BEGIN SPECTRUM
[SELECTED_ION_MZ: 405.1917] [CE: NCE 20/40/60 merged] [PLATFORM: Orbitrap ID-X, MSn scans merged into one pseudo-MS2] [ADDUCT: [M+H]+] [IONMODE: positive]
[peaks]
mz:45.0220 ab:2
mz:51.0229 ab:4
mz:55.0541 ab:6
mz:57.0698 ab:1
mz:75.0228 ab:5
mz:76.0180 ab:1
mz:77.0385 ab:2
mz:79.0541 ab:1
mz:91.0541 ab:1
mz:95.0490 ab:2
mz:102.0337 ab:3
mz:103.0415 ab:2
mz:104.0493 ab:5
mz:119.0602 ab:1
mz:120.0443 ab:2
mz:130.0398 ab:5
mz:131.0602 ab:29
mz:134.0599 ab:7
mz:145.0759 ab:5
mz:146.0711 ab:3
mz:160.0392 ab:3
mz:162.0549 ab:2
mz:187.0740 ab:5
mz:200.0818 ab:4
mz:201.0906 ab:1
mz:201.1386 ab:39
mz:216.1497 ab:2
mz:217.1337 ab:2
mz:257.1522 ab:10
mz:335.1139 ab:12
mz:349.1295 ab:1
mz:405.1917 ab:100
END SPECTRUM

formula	C23H24N4O3
fragments	335.1139 C18H15N4O3+, 134.0599 C8H8NO+, 131.0602 C8H7N2+
smiles	N1(Cc2nc(-c3ccc(N4CCC(C)CC4)cc3)no2)C(=O)COc2ccccc21
name	4-({3-[4-(4-METHYLPIPERIDIN-1-YL)PHENYL]-1,2,4-OXADIAZOL-5-YL}METHYL)-3,4-DIHYDRO-2H-1,4-BENZOXAZIN-3-ONE
